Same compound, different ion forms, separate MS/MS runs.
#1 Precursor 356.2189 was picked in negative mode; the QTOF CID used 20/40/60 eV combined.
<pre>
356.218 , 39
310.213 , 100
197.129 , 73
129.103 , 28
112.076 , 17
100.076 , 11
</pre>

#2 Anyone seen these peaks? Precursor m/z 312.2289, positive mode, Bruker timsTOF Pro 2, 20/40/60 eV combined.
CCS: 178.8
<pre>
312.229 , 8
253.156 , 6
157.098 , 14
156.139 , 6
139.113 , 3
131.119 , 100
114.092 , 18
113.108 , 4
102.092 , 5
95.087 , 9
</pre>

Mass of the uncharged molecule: 311.2207 from 356.2189 as [M+HCOO]-, 311.2216 from 312.2289 as [M+H]+.
formula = C16H29N3O3
fragments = from the [M+HCOO]- precursor, 310.213 C16H28N3O3-; 197.129 C10H17N2O2-; 129.103 C6H13N2O-; 112.076 C6H10NO-; 100.076 C5H10NO-
smiles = CCCNC(=O)CCNC(=O)NC1CCCC12CCOCC2
